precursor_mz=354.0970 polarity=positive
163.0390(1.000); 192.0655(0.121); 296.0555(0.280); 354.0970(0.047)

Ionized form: [M+H]+
Formula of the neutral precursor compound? C19H15NO6
State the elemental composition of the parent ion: C19H16NO6+
Is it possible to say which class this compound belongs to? Coumarins and derivatives / Hydroxycoumarins
Which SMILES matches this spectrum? CC(=O)CC(c1ccc([N+](=O)[O-])cc1)c1c(O)c2ccccc2oc1=O
Molecule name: Acenocoumarol
Instrument: Orbitrap ID-X
CE: NCE 20
